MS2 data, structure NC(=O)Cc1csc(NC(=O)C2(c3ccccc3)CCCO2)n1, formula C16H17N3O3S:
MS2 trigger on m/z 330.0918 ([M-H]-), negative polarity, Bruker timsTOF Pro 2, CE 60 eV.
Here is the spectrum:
strong (>30%): 215.082
medium (5-30%): 68.001 119.050
weak (<5%): 80.037
